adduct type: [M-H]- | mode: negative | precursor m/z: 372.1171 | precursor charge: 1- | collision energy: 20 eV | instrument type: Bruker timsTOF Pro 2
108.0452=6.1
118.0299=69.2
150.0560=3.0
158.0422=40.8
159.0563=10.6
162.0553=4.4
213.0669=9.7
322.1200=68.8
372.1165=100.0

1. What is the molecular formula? C19H17F2N3O3
2. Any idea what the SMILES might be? O=C(CCCc1nc(-c2ccccc2)no1)Nc1ccccc1OC(F)F
